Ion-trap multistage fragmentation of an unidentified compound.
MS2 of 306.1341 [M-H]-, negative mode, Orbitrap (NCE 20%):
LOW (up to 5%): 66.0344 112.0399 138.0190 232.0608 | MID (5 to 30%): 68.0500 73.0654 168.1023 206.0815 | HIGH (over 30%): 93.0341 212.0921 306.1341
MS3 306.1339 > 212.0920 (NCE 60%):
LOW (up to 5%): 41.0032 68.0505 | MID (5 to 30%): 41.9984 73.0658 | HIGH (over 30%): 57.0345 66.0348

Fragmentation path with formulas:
C16H20NO5- -(C6H6O)-> C10H14NO4-
- Give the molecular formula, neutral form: C16H21NO5
- Can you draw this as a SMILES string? c1cccc(OC2CC(C(=O)O)N(C(=O)OC(C)(C)C)C2)c1
